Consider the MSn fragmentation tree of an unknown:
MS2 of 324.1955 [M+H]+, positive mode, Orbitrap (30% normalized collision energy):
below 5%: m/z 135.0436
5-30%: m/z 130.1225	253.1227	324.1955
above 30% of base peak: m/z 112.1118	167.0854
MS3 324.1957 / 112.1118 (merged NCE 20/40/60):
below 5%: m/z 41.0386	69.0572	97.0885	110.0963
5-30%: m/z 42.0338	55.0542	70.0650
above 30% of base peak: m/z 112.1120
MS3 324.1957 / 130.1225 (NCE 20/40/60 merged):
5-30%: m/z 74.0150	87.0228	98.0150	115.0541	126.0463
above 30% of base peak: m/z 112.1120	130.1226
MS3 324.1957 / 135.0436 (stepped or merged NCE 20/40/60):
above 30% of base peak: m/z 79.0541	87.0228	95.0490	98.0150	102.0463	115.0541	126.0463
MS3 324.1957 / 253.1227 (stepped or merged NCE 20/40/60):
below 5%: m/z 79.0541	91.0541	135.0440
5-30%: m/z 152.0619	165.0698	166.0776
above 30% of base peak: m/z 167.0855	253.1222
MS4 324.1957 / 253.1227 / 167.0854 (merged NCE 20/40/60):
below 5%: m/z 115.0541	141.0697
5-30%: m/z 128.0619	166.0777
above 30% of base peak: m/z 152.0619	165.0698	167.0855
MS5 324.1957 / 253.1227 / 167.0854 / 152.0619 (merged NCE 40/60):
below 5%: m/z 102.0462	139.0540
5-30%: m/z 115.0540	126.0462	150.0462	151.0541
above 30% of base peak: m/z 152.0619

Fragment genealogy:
C21H26NO2+, minus C14H12O2 gives C7H14N+
C21H26NO2+, minus C14H10O gives C7H16NO+
C21H26NO2+, minus C13H19N gives C8H7O2+
C21H26NO2+, minus C4H9N gives C17H17O2+, minus C4H6O2 gives C13H11+, minus CH3 gives C12H8+
FORMULA: C21H25NO2
SMILES: CC(CN1CCCC1)OC(=O)C(c1ccccc1)c1ccccc1
